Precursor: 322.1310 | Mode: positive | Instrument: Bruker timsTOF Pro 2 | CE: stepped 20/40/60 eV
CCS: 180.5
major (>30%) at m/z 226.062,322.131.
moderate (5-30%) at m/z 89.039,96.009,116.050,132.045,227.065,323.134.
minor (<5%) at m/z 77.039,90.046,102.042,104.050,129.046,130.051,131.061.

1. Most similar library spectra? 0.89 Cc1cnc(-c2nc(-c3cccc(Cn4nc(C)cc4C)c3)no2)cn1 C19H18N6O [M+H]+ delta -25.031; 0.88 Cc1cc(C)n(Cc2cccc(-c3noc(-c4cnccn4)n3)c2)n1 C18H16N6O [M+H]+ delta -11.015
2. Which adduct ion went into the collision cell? [M+H]+
3. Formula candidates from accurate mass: C9H17ClFN9O (+2.7 ppm), C17H15N5O2 (+3.6 ppm), C14H19ClF3N3 (+5.5 ppm), C9H19N7O4S (+5.6 ppm); 45 CHNOPSFCl formulas within 10 ppm
4. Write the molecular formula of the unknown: C17H15N5O2
5. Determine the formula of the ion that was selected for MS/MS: C17H16N5O2+
6. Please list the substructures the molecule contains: benzene ring; pyrazole
7. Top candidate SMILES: Cc1cc(C)n(Cc2cccc(-c3noc(-c4ccon4)n3)c2)n1
